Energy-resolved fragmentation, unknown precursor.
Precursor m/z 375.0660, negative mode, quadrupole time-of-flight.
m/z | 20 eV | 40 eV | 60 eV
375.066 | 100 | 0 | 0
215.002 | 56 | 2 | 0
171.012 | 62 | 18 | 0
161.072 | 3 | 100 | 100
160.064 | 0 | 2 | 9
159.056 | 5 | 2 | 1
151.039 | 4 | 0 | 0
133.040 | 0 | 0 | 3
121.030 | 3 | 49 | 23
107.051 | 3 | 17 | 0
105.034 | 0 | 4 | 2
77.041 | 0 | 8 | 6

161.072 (C9H9N2O-) becomes the base peak at high energy, while 375.066 (C17H15N2O6S-) holds that role at low energy.
- Ionization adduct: [M-H]-
- Assign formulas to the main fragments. 215.002 C8H7O5S-, 171.012 C7H7O3S-, 161.072 C9H9N2O-, 121.030 C7H5O2-, 107.051 C7H7O-
- Elemental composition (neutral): C17H16N2O6S
- Please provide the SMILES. COc1ccc(C(=O)O)cc1S(=O)(=O)Nc1ccc2c(c1)CCC(=O)N2
